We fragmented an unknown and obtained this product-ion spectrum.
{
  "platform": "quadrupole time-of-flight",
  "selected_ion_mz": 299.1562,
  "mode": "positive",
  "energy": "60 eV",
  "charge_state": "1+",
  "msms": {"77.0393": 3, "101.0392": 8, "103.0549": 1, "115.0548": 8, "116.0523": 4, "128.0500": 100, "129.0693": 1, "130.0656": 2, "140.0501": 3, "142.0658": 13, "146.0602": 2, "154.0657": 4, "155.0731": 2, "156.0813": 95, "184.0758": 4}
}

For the [M+H]+ case the neutral comes to 299.1562 - 1.0073 = 298.1489 Da.
formula_candidates=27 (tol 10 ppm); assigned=C18H19FN2O; error=+2.6 ppm; rdbe=10
Product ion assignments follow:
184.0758 C12H10NO+, loss of C6H10FN
156.0813 C11H10N+, loss of C7H10FNO
154.0657 C11H8N+, loss of C7H12FNO
142.0658 C7H9FNO+, loss of C11H11N
128.0500 C9H6N+, loss of C9H14FNO
Possible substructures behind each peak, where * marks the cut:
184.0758 *C(=O)CCc1ccc2ccccc2n1
156.0813 *CCc1ccc2ccccc2n1
154.0657 *CCc1ccc2ccccc2n1
142.0658 *C(=O)N1CC2C(CF)C2C1
Compound: O=C(CCc1ccc2ccccc2n1)N1CC2C(CF)C2C1; Formula: C18H19FN2O
